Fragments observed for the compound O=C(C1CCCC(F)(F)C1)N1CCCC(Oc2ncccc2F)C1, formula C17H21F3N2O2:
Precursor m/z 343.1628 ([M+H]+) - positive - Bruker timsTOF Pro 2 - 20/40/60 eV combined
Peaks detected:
84.0805 (100.0) [C5H10N+] 230.1355 (87.5) [C12H18F2NO+] 99.0606 (17.8) [C6H8F+] 210.1292 (8.5) [C12H17FNO+] 119.0667 (6.1) [C6H9F2+] 79.0539 (3.8) [C6H7+] 343.1625 (2.6) [C17H22F3N2O2+] 147.0616 (2.1) [C7H9F2O+]
